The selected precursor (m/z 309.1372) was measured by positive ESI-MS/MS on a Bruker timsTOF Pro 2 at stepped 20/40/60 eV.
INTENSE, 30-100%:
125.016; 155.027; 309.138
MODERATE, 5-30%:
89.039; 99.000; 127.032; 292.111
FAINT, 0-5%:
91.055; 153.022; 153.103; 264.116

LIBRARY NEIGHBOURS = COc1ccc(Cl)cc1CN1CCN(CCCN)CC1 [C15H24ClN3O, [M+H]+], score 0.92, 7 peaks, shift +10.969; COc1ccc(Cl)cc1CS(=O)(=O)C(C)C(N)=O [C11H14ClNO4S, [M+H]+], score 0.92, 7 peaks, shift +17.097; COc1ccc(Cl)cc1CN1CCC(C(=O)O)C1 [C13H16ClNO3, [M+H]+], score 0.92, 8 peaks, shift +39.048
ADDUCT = [M+H]+
CANDIDATE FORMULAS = C16H21ClN2O2 (+2.5 ppm), C15H26Cl2O2 (-3.4 ppm), C10H21F4N2O2P (+7.3 ppm), C11H18F6N2O (-7.8 ppm); 35 CHNOPSFCl formulas within 10 ppm
FORMULA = C16H21ClN2O2
DIAGNOSTIC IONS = 125.016 = chlorobenzyl, 91.055 = benzyl/tropylium
GROUPS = amide, methoxy, tertiary amine, benzene ring, pyrrolidine, aryl chloride
SMILES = COc1ccc(Cl)cc1CN1CC2CCCC2(C(N)=O)C1
